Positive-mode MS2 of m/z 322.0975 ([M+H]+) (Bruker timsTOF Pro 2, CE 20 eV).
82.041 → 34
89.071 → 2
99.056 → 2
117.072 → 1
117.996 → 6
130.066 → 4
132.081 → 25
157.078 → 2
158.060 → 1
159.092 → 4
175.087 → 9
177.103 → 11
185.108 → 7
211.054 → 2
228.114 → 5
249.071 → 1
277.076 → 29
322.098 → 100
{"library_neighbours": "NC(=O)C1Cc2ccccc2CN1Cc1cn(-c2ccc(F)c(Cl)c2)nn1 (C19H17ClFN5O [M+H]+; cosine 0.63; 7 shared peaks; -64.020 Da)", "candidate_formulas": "C10H22ClFNO5P (-1.8 ppm), C13H15N5O3S (+2.1 ppm), C8H10F3N9O2 (-2.3 ppm), C11H22Cl2FNO4 (-2.4 ppm), C15H16ClN3O3 (+6.9 ppm); 66 CHNOPSFCl formulas within 10 ppm", "formula": "C13H15N5O3S", "precursor_ion": "C13H16N5O3S+", "neutral_losses": "CH3NO (formamide (or NH3 + CO)) to 277.076", "name": "(3S)-2-[(1-methyl-1H-1,2,3-triazol-5-yl)sulfonyl]-1,2,3,4-tetrahydroisoquinoline-3-carboxamide", "smiles": "Cn1nncc1S(=O)(=O)N1Cc2ccccc2CC1C(N)=O"}
